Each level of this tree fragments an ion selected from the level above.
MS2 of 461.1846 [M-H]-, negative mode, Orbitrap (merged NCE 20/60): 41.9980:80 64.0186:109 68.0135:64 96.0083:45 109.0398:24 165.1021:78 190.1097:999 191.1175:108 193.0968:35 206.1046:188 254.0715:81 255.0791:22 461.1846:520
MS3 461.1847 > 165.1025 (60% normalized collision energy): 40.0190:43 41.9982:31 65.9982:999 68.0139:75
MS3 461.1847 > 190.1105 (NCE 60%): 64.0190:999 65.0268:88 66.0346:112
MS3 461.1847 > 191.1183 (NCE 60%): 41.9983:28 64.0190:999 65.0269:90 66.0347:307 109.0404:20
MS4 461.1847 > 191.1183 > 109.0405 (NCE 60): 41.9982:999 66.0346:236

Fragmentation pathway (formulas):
C22H29N4O5S- -(C13H16N2O4S)-> C9H13N2O-
C22H29N4O5S- -(C11H15N2O4S)-> C11H14N2O-
C22H29N4O5S- -(C11H14N2O4S)-> C11H15N2O- -(C6H10)-> C5H5N2O-
Q: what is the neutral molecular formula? C22H30N4O5S
What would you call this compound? 1-{[5-(AZEPANE-1-CARBONYL)-1H-PYRROL-3-YL]SULFONYL}-N-[(FURAN-2-YL)METHYL]PIPERIDINE-3-CARBOXAMIDE
Inferred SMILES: O=C(NCc1ccco1)C1CCCN(S(=O)(=O)c2c[nH]c(C(=O)N3CCCCCC3)c2)C1
